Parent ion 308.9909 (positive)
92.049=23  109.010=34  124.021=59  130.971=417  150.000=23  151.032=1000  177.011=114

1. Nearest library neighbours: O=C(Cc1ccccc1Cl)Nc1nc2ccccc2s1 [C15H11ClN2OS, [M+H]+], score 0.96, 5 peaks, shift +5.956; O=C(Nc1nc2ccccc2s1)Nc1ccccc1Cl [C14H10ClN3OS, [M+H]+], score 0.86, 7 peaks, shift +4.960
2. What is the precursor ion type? [M+H]+
3. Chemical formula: C13H9ClN2OS2
4. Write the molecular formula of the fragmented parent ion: C13H10ClN2OS2+
5. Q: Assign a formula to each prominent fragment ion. 177.011 C8H5N2OS+; 151.032 C7H7N2S+; 130.971 C5H4ClS+; 124.021 C6H6NS+; 109.010 C6H5S+
6. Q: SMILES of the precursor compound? c1ccc2nc(NC(=O)Cc3ccc(Cl)s3)sc2c1
7. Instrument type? Orbitrap ID-X
8. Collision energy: NCE 60%
